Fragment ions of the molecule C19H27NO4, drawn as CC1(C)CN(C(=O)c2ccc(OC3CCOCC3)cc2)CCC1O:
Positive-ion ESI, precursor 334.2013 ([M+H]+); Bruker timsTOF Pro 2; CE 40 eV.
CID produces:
93.034(4); 112.113(6); 121.029(100); 130.123(2); 205.087(10)
CCS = 189.1
